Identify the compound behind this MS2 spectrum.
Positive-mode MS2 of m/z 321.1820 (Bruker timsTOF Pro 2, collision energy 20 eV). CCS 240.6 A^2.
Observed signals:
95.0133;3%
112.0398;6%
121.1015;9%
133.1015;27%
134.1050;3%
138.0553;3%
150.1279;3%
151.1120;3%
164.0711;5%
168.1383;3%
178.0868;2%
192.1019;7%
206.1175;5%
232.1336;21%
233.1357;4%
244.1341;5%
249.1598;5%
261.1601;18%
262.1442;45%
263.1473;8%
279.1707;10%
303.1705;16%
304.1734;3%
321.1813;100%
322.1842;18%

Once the [M+H]+ adduct is accounted for, M = 321.1820 - 1.0073 = 320.1747 Da.
Considering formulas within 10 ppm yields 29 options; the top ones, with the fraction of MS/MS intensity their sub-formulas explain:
C10H24N8O2S +1.3 ppm, 77%
C17H24N2O4 +3.5 ppm, 85%
C12H25ClN6O2 +6.2 ppm, 65%
C11H25N6O3P +6.7 ppm, 81%
C10H21FN8O3 +8.3 ppm, 84%
Chosen: C17H24N2O4. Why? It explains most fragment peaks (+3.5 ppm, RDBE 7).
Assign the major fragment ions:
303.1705 C17H23N2O3+, loss of water (H2O)
279.1707 C15H23N2O3+, loss of ketene (C2H2O)
262.1442 C15H20NO3+, loss of C2H5NO
261.1601 C15H21N2O2+, loss of C2H4O2
232.1336 C14H18NO2+, loss of C3H7NO2
133.1015 C10H13+, loss of C7H12N2O4
121.1015 C9H13+, loss of C8H12N2O4
Observed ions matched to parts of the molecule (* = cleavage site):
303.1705 *CCC(CC(*)C1CCCCN1C(=O)c1ccco1)NC(C)=O
279.1707 *NC1CCOC(C2CCCCN2C(=O)c2ccco2)C1
262.1442 *C1CCOC(C2CCCCN2C(=O)c2ccco2)C1
Correct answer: CC(=O)NC1CCOC(C2CCCCN2C(=O)c2ccco2)C1 with formula C17H24N2O4
